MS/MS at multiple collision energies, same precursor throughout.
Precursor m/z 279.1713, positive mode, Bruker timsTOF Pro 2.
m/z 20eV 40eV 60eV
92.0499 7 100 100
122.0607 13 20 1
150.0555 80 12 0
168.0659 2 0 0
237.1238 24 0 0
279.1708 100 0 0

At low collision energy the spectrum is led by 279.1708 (C15H23N2O3+); at high energy, 92.0499 (C6H6N+) takes over.
Which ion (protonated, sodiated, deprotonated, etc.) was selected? [M+H]+
Fragment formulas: 237.1238 C12H17N2O3+, 150.0555 C8H8NO2+, 122.0607 C7H8NO+, 92.0499 C6H6N+
Elemental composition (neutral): C15H22N2O3
Deduced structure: c1c(C)cnc(C(=O)N2CCC(OC(C)C)C2)c1OC
